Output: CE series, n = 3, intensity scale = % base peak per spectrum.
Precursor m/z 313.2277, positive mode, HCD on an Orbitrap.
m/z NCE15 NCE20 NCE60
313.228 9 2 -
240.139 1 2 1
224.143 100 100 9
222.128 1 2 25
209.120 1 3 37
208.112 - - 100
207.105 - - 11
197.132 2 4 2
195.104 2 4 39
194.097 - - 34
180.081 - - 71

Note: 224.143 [C16H18N+] is the top peak at low CE, replaced by 208.112 [C15H14N+] once the energy is high.
Question: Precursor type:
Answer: [M+H]+
Question: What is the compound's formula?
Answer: C20H28N2O
Question: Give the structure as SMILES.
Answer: CCc1cccc(CC)c1C(OCCN(C)C)c1ccncc1
